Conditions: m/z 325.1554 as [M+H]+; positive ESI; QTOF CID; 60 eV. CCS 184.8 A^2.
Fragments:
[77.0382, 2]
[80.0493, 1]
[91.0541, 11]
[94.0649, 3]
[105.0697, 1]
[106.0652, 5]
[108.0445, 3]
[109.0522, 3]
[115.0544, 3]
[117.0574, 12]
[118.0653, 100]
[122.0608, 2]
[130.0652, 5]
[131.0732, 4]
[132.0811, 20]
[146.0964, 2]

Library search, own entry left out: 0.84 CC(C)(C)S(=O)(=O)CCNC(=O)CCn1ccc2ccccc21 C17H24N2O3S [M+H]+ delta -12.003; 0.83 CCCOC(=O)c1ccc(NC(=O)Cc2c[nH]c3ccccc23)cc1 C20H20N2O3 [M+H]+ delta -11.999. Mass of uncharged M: 324.1474. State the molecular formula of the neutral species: C19H20N2O3. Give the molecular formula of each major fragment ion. 132.0811 C9H10N+, 118.0653 C8H8N+, 117.0574 C8H7N+, 106.0652 C7H8N+, 91.0541 C7H7+. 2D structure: CC(=O)Nc1ccc(OCC(=O)N2c3ccccc3CC2C)cc1.
